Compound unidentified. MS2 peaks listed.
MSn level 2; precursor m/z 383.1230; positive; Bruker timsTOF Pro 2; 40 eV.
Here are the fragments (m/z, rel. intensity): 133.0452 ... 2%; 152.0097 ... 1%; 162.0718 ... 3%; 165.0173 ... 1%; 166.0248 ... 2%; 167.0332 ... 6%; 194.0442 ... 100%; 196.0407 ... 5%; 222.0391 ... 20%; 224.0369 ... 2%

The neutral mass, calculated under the [M+H]+ assumption, is 383.1230 - 1.0073 = 382.1157 Da.
We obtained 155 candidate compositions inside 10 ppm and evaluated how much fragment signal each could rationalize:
C16H22F4N2S2 -0.9 ppm, 100%
C10H16F2N8O6 -1.0 ppm, 100%
C18H20F2N2O3S -1.4 ppm, 100%
C21H19FN2O2S +1.6 ppm, 99%
C10H20Cl2N10O2 +2.5 ppm, 100%
Coverage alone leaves C21H19FN2O2S and C16H22F4N2S2 tied. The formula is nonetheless C21H19FN2O2S (+1.6 ppm, RDBE 13).
Fragment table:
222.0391 C11H9FNOS+, loss of C10H11NO
194.0442 C10H9FNS+, loss of C11H11NO2
Substructures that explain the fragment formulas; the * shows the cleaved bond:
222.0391 *Cn1c(-c2ccc(F)cc2)c(C)sc1=O
ID: Cc1sc(=O)n(CC(=O)N2CCCc3ccccc32)c1-c1ccc(F)cc1  FORMULA: C21H19FN2O2S
